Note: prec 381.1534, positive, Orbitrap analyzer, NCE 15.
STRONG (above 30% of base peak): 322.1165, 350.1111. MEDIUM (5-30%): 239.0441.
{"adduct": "[M+H]+", "candidate_formulas": "C18H19F3N4O2 (+0.3 ppm), C17H23F3O6 (+3.8 ppm), C11H25FN2O11 (+5.0 ppm); 56 CHNOPSFCl formulas within 5 ppm", "formula": "C18H19F3N4O2", "fragments": "350.1111 C17H15F3N3O2+, 322.1165 C16H15F3N3O+", "smiles": "CNC(=O)C1(NC(=O)c2cccc(-n3nccc3C(F)(F)F)c2)CCCC1"}
